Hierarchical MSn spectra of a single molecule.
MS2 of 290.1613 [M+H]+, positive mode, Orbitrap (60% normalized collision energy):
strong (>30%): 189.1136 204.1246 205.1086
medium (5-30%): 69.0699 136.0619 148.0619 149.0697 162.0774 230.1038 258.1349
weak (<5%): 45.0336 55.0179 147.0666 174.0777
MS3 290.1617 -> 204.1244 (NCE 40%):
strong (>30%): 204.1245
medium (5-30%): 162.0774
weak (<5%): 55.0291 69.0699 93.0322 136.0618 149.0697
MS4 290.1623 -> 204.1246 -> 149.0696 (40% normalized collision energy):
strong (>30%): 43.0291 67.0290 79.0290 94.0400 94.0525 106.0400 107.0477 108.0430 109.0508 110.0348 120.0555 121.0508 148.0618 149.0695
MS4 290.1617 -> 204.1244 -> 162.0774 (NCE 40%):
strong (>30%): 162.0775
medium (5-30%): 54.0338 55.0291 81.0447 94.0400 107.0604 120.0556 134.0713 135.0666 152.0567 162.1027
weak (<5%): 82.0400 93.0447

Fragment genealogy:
C14H20N5O2+ -(C4H6O2)-> C10H14N5+ -(C4H7)-> C6H7N5+
C14H20N5O2+ -(C4H6O2)-> C10H14N5+ -(C3H6)-> C7H8N5+
Question: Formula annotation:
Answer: C14H19N5O2
Question: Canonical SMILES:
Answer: COCCc1nc(-c2cnc(C3CCCC3)nc2N)no1
